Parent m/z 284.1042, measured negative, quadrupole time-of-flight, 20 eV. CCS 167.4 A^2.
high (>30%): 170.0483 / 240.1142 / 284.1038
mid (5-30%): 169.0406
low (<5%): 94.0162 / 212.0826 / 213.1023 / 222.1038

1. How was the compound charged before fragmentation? [M-H]-
2. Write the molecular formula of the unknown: C15H15N3O3
3. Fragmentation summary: 240.1142 C14H14N3O-; 170.0483 C10H6N2O-; 169.0406 C10H5N2O-
4. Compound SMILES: O=C(O)C1CCCN1C(=O)c1cncn1-c1ccccc1
5. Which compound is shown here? 1-(1-phenyl-1H-imidazole-5-carbonyl)pyrrolidine-2-carboxylic acid
